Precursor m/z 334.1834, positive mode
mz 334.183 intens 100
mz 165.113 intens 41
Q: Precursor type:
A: [M+H]+
Q: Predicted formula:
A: C17H21F2N5
Q: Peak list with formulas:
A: 165.113 C8H13N4+
Q: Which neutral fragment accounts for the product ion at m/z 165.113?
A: C9H9F2N
Q: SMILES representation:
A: CCNc1ccnc(N2CCN(Cc3ccc(F)c(F)c3)CC2)n1
Q: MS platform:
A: Orbitrap ID-X
Q: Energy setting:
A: 20% (normalized)
